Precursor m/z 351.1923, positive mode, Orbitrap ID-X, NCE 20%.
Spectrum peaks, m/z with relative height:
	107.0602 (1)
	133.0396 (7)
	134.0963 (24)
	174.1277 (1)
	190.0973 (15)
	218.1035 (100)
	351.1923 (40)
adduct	[M+H]+
neutral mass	350.1855
formula	C19H22N6O
precursor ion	C19H23N6O+
groups	amide; tertiary amine; benzene ring; pyridine
smiles	CC(CNC(=O)c1cnc2c(c1)nnn2C)N1CCc2ccccc2C1
